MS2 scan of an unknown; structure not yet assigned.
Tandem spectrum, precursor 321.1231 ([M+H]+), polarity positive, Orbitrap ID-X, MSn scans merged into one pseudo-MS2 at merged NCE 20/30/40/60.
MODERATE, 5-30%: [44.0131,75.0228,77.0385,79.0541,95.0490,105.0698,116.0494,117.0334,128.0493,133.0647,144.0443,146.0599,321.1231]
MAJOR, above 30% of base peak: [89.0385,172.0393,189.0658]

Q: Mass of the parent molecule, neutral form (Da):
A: 320.1161
Q: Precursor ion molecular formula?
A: C19H17N2O3+
Q: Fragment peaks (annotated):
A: 189.0658 C10H9N2O2+, 172.0393 C10H6NO2+, 89.0385 C7H5+
Q: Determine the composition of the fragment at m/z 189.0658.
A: C10H9N2O2+
Q: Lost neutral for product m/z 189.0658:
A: C9H8O
Q: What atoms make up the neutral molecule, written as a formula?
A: C19H16N2O3
Q: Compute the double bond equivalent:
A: 13
Q: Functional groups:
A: amide, benzene ring, pyridine
Q: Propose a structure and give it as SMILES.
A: CC1Oc2ccccc2C1NC(=O)c1c[nH]c(=O)c2ccccc12
